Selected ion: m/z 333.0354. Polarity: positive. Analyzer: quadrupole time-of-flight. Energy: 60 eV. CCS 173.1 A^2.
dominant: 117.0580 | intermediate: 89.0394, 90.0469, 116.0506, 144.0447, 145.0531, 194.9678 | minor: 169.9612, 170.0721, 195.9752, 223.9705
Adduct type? [M+H]+
Determine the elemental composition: C14H13BrN4O
Annotation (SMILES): Cc1nccc(NC(=O)c2cc(Br)cnc2C2CC2)n1
